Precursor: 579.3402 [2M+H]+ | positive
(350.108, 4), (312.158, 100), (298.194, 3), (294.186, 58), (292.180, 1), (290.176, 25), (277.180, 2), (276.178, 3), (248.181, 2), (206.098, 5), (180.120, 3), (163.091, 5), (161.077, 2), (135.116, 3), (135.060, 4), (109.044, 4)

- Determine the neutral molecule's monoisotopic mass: 289.1678
- Formula: C17H23NO3
- Interpreted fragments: 290.176 C17H24NO3+
- Structure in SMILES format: o1c(COC)ccc1C(=O)NC12CC3CC(CC(C3)C1)C2
- Instrument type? Bruker timsTOF Pro 2
- Which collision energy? 20/40/60 eV combined
- CCS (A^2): 248.0
